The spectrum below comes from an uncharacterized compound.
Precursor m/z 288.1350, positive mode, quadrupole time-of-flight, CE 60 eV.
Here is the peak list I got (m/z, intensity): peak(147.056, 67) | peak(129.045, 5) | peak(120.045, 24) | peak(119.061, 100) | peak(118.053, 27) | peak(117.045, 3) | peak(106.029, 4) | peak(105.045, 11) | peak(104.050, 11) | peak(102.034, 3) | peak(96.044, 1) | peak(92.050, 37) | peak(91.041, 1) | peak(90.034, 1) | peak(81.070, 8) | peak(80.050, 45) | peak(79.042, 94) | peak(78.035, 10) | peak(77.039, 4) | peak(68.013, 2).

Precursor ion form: [M+H]+. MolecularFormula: C15H17N3O3. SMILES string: O=C(NC1CCCCC1O)c1cc(-c2ccncc2)on1.
